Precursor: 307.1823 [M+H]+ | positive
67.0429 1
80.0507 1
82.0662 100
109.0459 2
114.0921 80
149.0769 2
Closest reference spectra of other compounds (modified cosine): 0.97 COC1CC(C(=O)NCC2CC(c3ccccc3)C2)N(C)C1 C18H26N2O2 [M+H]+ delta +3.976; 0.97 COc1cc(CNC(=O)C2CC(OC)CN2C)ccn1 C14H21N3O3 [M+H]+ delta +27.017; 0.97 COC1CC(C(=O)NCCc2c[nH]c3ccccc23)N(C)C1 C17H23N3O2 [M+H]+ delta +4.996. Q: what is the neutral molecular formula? C17H23FN2O2. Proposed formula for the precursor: C17H24FN2O2+. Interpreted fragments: 114.0921 C6H12NO+, 82.0662 C5H8N+. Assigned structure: CN1CC(OC)CC1C(=O)NCC1(c2cccc(F)c2)CC1. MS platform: Bruker timsTOF Pro 2. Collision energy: 40 eV. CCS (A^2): 172.1.
